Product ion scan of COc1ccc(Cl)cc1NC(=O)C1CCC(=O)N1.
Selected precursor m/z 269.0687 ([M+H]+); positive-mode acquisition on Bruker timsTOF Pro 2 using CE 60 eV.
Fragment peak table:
dominant, > 30 %: [84.044 143.013]
intermediate, 5–30 %: [80.050 108.045 114.011 123.069 142.004]
CCS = 166.1
